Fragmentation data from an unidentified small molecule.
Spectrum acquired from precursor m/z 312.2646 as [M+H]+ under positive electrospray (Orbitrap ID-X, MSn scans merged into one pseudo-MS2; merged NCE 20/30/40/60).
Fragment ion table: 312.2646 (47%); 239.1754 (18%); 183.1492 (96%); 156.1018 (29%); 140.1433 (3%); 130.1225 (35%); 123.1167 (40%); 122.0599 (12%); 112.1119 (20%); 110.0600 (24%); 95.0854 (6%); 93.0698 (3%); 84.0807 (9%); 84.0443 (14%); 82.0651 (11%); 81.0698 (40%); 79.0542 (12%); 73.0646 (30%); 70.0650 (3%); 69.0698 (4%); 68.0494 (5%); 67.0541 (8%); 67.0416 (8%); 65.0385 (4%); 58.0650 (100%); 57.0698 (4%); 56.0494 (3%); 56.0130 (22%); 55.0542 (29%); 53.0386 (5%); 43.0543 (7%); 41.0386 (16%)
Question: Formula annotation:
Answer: C17H33N3O2
Question: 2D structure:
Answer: CC1(C)CC(NC(=O)N2CC(C)OC(C)(C)C2)CC(C)(C)N1
